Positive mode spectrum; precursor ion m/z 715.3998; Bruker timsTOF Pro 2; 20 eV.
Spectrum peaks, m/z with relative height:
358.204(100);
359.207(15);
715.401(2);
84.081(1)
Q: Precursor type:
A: [2M+H]+
Q: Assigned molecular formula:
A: C19H24FN5O
Q: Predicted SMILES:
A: CC1CCN(C(=O)c2cn(C3CCCNC3)nn2)C1c1cccc(F)c1
